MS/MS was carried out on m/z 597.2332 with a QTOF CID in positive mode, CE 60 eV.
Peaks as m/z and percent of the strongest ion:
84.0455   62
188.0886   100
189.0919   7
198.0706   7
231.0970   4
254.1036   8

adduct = [2M+H]+
formula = C14H16F2N2O3
smiles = Cc1ccc(NC(=O)C2CCC(=O)N2)cc1OCC(F)F
name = N-[3-(2,2-difluoroethoxy)-4-methylphenyl]-5-oxopyrrolidine-2-carboxamide
